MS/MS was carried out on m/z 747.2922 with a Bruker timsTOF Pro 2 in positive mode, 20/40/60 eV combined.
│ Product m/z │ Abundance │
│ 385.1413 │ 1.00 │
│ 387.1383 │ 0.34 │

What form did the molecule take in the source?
[2M+Na]+
Which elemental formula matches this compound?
C18H23ClN4O2
What's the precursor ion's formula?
C36H46Cl2N8NaO4+
